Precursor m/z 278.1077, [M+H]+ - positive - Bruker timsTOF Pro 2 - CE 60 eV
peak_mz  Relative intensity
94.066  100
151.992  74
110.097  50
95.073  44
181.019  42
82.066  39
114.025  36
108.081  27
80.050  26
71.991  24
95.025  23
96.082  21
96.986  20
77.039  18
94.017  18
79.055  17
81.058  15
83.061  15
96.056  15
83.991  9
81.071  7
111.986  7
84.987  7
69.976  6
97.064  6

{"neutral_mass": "277.0997", "formula": "C12H15N5OS", "smiles": "CN1CCC2CN(c3nnc(-c4ccon4)s3)CC21"}
